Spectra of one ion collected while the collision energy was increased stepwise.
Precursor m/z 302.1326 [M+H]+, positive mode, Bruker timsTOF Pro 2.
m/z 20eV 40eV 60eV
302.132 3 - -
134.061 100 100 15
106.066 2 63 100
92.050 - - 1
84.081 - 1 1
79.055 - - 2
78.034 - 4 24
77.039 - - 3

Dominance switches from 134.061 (C8H8NO+) to 106.066 (C7H8N+) across the collision energy range.
FORMULA: C16H19N3OS
SMILES: O=C(CCc1ccccn1)N1CCCCC1c1nccs1
